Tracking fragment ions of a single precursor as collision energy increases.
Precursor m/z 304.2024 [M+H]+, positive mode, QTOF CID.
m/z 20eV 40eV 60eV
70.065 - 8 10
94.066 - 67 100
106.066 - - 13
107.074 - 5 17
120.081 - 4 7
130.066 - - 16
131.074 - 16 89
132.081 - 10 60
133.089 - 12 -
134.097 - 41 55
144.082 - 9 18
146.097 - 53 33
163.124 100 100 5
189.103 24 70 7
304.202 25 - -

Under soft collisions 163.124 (C10H15N2+) leads; under hard collisions 94.066 (C6H8N+) leads.
1. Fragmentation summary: 189.103 C11H13N2O+, 163.124 C10H15N2+, 146.097 C10H12N+, 144.082 C10H10N+, 134.097 C9H12N+, 133.089 C9H11N+, 132.081 C9H10N+, 131.074 C9H9N+
2. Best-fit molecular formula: C17H25N3O2
3. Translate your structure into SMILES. Cc1cccc(C2CCCN2C(=O)NCC2CCCOC2)n1
4. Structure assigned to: 2-(6-methylpyridin-2-yl)-N-[(oxan-3-yl)methyl]pyrrolidine-1-carboxamide
